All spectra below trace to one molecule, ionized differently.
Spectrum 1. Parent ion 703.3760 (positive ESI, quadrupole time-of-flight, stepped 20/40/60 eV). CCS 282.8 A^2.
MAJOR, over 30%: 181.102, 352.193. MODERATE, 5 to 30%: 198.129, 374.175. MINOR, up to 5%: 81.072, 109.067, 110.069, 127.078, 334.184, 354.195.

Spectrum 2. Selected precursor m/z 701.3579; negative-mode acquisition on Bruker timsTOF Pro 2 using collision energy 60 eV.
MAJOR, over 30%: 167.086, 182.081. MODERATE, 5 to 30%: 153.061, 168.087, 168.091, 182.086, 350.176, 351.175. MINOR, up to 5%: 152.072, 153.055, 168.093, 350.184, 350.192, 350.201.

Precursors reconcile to 351.1844 from 703.3760 as [2M+H]+; 351.1826 from 701.3579 as [2M-H]-.
Best-fit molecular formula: C22H25NO3
Identify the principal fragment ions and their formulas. from the [2M+H]+ precursor, 181.102 C14H13+, 127.078 C7H11O2+, 81.072 C6H9+
Resolved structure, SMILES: O=C(O)C1CCC(C(=O)NCC(c2ccccc2)c2ccccc2)CC1
